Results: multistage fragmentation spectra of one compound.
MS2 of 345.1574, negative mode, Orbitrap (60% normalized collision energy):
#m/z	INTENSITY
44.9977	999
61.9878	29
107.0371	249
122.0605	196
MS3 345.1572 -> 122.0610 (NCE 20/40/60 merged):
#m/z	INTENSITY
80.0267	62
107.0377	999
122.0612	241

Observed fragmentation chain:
C17H21N4O4- -(C10H13N3O3)-> C7H8NO-
1. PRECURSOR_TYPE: [M+HCOO]-
2. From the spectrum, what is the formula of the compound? C16H20N4O2
3. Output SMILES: c1c(NC(=O)NC2CCCc3nn(C)cc32)cccc1OC
